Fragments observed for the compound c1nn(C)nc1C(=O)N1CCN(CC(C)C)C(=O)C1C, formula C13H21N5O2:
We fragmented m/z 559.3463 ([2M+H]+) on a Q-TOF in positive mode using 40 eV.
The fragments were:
280.177	100	C13H22N5O2+
209.140	47	C10H17N4O+
252.182	17	C12H22N5O+
100.112	7	C6H14N+
179.117	5	C10H15N2O+
153.076	5	C6H9N4O+
110.036	4	C4H4N3O+
153.141	3
Collision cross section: 226.6
